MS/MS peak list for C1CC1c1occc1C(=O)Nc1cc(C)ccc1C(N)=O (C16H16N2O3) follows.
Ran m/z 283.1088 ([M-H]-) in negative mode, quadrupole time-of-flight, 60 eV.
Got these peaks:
x=79.018 y=4 = C5H3O-, x=104.049 y=10 = C7H6N-, x=106.066 y=41 = C7H8N-, x=130.053 y=4, x=131.061 y=100 = C8H7N2-
x=194.084 y=3, x=195.068 y=4 = C13H9NO-, x=196.063 y=3 = C12H8N2O-, x=209.072 y=3 = C13H9N2O-, x=209.085 y=3 = C14H11NO-
x=222.076 y=3, x=235.089 y=3
Ion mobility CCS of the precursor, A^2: 182.3
